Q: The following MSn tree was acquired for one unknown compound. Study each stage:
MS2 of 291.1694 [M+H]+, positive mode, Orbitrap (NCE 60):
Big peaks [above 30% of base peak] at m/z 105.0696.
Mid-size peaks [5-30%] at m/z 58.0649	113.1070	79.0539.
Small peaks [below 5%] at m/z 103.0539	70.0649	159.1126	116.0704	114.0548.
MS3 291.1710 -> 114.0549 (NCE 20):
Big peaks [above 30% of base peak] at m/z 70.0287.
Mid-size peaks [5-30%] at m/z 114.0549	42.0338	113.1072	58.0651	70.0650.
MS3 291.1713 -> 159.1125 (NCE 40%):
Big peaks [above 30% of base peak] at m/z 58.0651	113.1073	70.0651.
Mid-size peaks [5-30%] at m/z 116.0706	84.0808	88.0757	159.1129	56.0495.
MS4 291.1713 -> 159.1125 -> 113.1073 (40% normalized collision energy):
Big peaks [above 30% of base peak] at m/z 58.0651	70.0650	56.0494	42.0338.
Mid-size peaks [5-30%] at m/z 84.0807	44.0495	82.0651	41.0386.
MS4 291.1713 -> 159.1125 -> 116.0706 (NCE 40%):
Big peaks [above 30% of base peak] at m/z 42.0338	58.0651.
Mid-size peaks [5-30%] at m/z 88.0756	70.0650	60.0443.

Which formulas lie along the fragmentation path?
C16H23N2O3+ -(C11H15NO)-> C5H8NO2+
C16H23N2O3+ -(C9H8O)-> C7H15N2O2+ -(CH2O2)-> C6H13N2+
C16H23N2O3+ -(C9H8O)-> C7H15N2O2+ -(C2H5N)-> C5H10NO2+
- Provide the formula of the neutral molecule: C16H22N2O3
- Canonical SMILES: CC(C(=O)N1CCCN(CC(=O)O)CC1)c1ccccc1
- Any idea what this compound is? 2-[4-(2-phenylpropanoyl)-1,4-diazepan-1-yl]acetic acid
